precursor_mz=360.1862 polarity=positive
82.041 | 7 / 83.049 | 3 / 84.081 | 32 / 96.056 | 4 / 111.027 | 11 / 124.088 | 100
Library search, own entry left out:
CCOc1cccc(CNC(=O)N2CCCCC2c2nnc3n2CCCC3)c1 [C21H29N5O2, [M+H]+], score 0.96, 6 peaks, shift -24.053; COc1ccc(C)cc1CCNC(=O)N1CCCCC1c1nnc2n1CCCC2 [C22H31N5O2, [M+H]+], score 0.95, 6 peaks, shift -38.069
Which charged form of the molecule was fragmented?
[M+H]+
Formula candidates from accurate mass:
C14H28ClF2N3O3 (+0.6 ppm), C18H25N5OS (+2.6 ppm), C11H26FN5O7 (-7.5 ppm); 48 CHNOPSFCl formulas within 10 ppm
Composition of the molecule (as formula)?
C18H25N5OS
Major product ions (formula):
124.088 C6H10N3+; 111.027 C6H7S+; 84.081 C5H10N+
Any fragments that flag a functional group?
84.081 = tetrahydropyridinium (piperidine type)
Structural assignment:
Cc1csc(CNC(=O)N2CCCCC2c2nnc3n2CCCC3)c1
Give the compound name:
N-[(4-methylthiophen-2-yl)methyl]-2-{5H,6H,7H,8H-[1,2,4]triazolo[4,3-a]pyridin-3-yl}piperidine-1-carboxamide
Instrument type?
Bruker timsTOF Pro 2
Collision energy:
60 eV
Collision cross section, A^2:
185.8
